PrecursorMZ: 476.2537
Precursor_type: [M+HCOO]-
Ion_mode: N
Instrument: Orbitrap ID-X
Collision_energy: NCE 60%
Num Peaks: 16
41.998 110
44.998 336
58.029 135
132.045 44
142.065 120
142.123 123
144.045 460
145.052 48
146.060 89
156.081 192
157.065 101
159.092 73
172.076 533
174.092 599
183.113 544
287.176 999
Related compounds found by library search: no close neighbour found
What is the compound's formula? C27H33N3O2
Compound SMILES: CC(C)CCNC(=O)C1(C)CCc2ccccc2C(=O)N1CCc1c[nH]c2ccccc12
